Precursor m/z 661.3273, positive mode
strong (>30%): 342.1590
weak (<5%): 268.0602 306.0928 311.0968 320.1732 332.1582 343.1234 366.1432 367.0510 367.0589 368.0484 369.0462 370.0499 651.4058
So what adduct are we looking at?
[2M+Na]+
Formula:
C17H22FN3O2
Q: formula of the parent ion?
C34H44F2N6NaO4+
Major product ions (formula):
342.1590 C17H22FN3NaO2+
Instrument:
Bruker timsTOF Pro 2
CE:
20/40/60 eV combined
Collision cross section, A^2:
243.0
